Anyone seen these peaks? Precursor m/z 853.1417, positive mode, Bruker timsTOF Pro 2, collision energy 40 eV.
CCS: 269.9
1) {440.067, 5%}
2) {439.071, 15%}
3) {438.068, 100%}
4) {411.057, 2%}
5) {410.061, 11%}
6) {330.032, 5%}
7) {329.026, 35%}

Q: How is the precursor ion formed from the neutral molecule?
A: [2M+Na]+
Q: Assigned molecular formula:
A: C18H17N5O3S2
